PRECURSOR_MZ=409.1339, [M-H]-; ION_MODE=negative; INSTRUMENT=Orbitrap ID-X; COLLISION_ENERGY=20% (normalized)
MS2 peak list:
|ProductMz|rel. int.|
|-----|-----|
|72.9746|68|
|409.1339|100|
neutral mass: 410.1413
formula: C21H22N4O3S
precursor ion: C21H21N4O3S-
name: N-{3-[4-(PYRIDIN-2-YL)PIPERAZINE-1-CARBONYL]PHENYL}-5,6-DIHYDRO-1,4-OXATHIINE-2-CARBOXAMIDE
smiles: O=C(Nc1cccc(C(=O)N2CCN(c3ccccn3)CC2)c1)C1=CSCCO1
